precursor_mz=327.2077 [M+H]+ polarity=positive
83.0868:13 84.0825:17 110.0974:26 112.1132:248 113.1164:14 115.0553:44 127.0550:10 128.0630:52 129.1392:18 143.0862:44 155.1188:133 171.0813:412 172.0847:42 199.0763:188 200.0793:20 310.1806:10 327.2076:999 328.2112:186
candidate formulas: C20H26N2O2 (+3.1 ppm), C14H28F2N2O4 (-4.0 ppm), C12H30N4O4S (+5.0 ppm), C13H31FN4S2 (+9.2 ppm); 27 CHNOPSFCl formulas within 10 ppm
formula: C20H26N2O2
smiles: CC1(CNC(=O)Cc2coc3cc4c(cc23)CCC4)CCNCC1
instrument: Bruker timsTOF Pro 2
collision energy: 20/40/60 eV combined
ccs: 182.2
